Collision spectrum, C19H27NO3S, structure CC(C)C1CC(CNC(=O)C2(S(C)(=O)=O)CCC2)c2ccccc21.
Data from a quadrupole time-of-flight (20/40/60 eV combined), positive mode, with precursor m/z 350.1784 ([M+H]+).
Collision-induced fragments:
#peak_mz|I(rel) %|label
91.0552|13|C7H7+
115.0550|13|C9H7+
117.0706|100|C9H9+
129.0706|10|C10H9+
131.0863|32|C10H11+
173.1331|24|C13H17+
270.1856|9|C18H24NO+
350.1786|50|C19H28NO3S+
